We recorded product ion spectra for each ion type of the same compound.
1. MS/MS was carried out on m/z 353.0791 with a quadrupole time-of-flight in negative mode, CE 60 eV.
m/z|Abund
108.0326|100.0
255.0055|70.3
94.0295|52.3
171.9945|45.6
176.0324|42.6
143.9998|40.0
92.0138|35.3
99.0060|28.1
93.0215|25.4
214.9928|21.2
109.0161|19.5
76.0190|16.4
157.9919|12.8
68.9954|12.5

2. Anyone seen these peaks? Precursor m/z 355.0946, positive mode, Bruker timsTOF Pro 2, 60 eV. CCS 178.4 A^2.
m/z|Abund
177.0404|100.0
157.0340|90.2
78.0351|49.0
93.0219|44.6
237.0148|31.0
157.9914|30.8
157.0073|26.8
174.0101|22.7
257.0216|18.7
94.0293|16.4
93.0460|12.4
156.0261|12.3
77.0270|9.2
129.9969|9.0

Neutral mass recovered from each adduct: 354.0864 from 353.0791 as [M-H]-, 354.0873 from 355.0946 as [M+H]+.
Question: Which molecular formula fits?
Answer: C13H17F3N2O4S
Question: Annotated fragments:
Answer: from the [M+H]+ precursor, 257.0216 C7H8F3N2O3S+; 156.0261 C7H4F2NO+; 94.0293 C5H4NO+
Question: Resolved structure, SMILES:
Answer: c1cc(OCC(F)(F)F)ncc1S(=O)(=O)NC1CCCCC1O
